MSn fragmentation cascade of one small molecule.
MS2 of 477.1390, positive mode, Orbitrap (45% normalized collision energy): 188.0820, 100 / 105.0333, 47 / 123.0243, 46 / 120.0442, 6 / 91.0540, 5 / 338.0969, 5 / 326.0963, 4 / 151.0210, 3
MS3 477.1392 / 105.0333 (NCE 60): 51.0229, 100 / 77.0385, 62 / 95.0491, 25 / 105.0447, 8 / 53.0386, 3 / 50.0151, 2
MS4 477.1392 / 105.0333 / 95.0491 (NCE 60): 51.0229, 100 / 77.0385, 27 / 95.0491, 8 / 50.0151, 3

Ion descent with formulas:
C25H22FN4O3S+, minus C18H17FN4O2S gives C7H5O+
Question: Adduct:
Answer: [M+H]+
Question: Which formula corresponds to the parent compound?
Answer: C25H21FN4O3S
Question: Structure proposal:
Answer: COc1ccccc1-n1c(CNC(=O)c2ccccc2F)nnc1SCC(=O)c1ccccc1
